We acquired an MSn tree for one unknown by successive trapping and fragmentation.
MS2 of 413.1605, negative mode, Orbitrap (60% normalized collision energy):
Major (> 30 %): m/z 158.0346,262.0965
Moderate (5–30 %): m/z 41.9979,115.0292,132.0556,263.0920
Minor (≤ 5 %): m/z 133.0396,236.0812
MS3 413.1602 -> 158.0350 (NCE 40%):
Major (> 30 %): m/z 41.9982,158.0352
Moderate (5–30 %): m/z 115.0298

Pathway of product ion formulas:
C24H21N4O3- -(C16H17NO2)-> C8H4N3O-
Which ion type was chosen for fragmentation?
[M-H]-
Best-fit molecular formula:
C24H22N4O3
Elucidated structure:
CC(NC(=O)OCc1ccccc1)c1ccc(C(=O)Nc2ccnc3[nH]ccc23)cc1
